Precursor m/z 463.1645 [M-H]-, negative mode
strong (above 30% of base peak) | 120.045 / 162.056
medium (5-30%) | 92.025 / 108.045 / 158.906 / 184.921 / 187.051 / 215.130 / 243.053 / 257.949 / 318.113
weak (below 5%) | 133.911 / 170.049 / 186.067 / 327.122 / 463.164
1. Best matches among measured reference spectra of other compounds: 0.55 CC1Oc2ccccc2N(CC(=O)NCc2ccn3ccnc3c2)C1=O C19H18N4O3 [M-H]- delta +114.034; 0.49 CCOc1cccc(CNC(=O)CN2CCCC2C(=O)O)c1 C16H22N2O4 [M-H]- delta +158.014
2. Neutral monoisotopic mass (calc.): 464.1728
3. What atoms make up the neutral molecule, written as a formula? C24H25ClN6O2
4. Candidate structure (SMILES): C=CC(=O)Nc1cccc(Oc2nc(Nc3ccc(N4CCN(C)CC4)cc3)ncc2Cl)c1
5. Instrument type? Orbitrap ID-X
6. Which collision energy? NCE 45%
